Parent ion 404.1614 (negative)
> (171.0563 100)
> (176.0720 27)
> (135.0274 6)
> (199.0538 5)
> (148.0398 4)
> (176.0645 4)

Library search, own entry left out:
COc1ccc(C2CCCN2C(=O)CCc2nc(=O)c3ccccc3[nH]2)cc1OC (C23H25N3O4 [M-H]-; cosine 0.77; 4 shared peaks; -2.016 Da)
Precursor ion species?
[M-H]-
Theoretical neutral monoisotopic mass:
405.1689
Which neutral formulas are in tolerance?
C23H23N3O4 (-0.4 ppm), C23H29ClFNS (-1.6 ppm), C23H26ClF2NO (+3.9 ppm), C15H25ClF5N5 (-7.9 ppm), C20H24F5NO2 (-10.0 ppm); 117 CHNOPSFCl formulas within 10 ppm
Neutral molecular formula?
C23H23N3O4
What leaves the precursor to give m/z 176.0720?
C13H12N2O2
Enter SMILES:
O=C(CCc1nc2ccccc2c(=O)[nH]1)N1CCCC1c1ccc2c(c1)OCCO2
MS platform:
Bruker timsTOF Pro 2
Collision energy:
60 eV
Collision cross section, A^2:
275.2
